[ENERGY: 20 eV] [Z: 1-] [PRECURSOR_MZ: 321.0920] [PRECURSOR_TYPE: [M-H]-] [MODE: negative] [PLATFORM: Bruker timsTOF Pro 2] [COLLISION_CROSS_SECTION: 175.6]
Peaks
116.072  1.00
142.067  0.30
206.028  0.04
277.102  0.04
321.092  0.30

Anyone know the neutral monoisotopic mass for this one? 322.0987
Identify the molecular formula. C15H18N2O4S
What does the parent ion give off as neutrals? CO2 (carbon dioxide) to 277.102
How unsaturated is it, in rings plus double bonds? 8
Assigned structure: CCCN(CC(=O)O)S(=O)(=O)Cc1cccc2cccnc12
